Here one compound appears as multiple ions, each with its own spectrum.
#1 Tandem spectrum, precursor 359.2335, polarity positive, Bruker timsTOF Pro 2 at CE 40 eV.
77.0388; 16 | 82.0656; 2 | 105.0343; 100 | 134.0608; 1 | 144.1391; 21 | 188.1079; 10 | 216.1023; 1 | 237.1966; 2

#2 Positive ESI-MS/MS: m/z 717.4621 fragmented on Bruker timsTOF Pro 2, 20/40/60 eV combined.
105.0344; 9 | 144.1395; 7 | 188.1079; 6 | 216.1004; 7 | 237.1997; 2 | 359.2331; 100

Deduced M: 358.2262 from 359.2335 as [M+H]+, 358.2274 from 717.4621 as [2M+H]+.
Formula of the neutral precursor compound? C21H30N2O3
Major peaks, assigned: from the [M+H]+ precursor, 188.1079 C12H14NO+; 144.1391 C8H18NO+; 105.0343 C7H5O+; 77.0388 C6H5+
Name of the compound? 3-[1-(1-benzoylpiperidine-4-carbonyl)piperidin-4-yl]propan-1-ol
Which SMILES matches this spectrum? O=C(c1ccccc1)N1CCC(C(=O)N2CCC(CCCO)CC2)CC1
